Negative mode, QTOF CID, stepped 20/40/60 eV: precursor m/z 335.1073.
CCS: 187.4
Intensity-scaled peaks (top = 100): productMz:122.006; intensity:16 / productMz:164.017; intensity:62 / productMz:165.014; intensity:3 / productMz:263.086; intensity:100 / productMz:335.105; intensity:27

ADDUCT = [M-H]-
NEUTRAL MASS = 336.1144
FORMULA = C16H20N2O4S
SMILES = CC(C)CN(CCC(=O)O)C(=O)c1ccc2c(c1)NC(=O)CS2
NAME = 3-[N-(2-methylpropyl)-1-(3-oxo-3,4-dihydro-2H-1,4-benzothiazin-6-yl)formamido]propanoic acid
